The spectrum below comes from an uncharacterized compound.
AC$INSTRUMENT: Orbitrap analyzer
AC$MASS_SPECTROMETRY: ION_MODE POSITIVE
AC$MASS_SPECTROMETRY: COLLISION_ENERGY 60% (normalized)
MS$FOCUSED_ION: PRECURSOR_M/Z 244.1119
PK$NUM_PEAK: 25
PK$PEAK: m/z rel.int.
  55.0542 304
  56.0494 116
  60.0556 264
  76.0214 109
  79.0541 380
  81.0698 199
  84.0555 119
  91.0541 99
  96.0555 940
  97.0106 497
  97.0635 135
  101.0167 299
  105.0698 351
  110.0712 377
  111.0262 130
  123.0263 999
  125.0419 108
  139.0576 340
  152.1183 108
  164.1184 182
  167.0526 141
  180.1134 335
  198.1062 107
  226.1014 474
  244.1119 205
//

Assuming [M+H]+, what neutral mass results? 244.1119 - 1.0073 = 243.1046 Da.
There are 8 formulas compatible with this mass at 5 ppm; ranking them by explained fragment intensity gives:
C10H17N3O2S +2.0 ppm, 100%
C8H11F2N7 +0.9 ppm, 46%
C5H12F3N7O -3.8 ppm, 34%
C7H18FN3O3S -2.7 ppm, 30%
C18H13N -0.7 ppm, 20%
The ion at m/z 123.0263 discriminates the candidates: C10H17N3O2S gives C7H7S+, while C8H11F2N7 offers no subformula.
The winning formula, C10H17N3O2S, shows a +2.0 ppm deviation and RDBE 4.
The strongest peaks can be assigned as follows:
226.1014 C10H16N3OS+, loss of water (H2O)
180.1134 C9H14N3O+, loss of CH4OS
139.0576 C8H11S+, loss of C2H7N3O2
123.0263 C7H7S+, loss of C3H11N3O2
110.0712 C5H8N3+, loss of C5H10O2S
105.0698 C8H9+, loss of C2H9N3O2S
97.0106 C5H5S+, loss of C5H13N3O2
96.0555 C4H6N3+, loss of C6H12O2S
79.0541 C6H7+, loss of C4H11N3O2S
Substructure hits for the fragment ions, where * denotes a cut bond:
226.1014 *C(=O)CCCCC1SCC2NC(N)=NC21
96.0555 *CC1NC(N)=NC1*
Structure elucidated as NC1=NC2C(CSC2CCCCC(=O)O)N1; its formula is C10H17N3O2S.
Caveat: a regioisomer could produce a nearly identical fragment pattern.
